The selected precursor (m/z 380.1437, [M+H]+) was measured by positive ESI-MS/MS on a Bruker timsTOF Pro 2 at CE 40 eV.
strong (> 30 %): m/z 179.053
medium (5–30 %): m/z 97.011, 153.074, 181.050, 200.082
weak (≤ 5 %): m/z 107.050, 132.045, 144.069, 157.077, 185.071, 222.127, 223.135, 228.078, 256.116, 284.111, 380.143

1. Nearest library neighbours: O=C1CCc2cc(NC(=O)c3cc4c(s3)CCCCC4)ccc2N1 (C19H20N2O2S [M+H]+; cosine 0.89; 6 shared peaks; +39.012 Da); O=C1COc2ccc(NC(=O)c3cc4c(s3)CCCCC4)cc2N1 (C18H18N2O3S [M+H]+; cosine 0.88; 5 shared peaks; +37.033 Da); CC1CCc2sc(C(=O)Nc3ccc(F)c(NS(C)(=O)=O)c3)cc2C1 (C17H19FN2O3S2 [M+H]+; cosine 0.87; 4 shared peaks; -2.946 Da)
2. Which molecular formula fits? C21H21N3O2S
3. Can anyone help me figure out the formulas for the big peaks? 200.082 C11H10N3O+, 179.053 C10H11OS+, 97.011 C5H5S+
4. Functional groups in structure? amide, benzene ring, thiophene, pyrimidine
5. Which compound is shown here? N-[2-methyl-4-(pyrimidin-2-yloxy)phenyl]-4H,5H,6H,7H,8H-cyclohepta[b]thiophene-2-carboxamide
6. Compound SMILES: Cc1cc(Oc2ncccn2)ccc1NC(=O)c1cc2c(s1)CCCCC2
